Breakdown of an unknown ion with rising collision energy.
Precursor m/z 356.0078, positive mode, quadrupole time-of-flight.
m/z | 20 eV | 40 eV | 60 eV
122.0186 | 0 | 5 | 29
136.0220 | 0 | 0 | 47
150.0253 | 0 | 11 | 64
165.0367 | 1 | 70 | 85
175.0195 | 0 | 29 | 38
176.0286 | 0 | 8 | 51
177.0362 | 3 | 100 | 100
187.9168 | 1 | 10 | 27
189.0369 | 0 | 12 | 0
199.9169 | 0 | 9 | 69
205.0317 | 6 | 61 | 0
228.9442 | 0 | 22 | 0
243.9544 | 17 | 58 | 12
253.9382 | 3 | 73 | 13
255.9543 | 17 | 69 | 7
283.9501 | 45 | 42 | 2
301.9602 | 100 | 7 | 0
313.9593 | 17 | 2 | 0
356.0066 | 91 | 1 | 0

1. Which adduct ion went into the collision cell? [M+H]+
2. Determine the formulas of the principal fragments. 313.9593 C10H9BrN3O2S+; 301.9602 C9H9BrN3O2S+; 283.9501 C9H7BrN3OS+; 255.9543 C8H7BrN3S+; 253.9382 C8H5BrN3S+; 243.9544 C7H7BrN3S+; 228.9442 C7H6BrN2S+; 176.0286 C8H6N3S+
3. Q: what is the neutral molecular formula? C13H14BrN3O2S
4. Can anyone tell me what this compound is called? N-[3-(5-bromothiophen-2-yl)-1H-pyrazol-5-yl]-2-(cyclopropylmethoxy)acetamide
5. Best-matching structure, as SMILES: O=C(COCC1CC1)Nc1cc(-c2ccc(Br)s2)n[nH]1
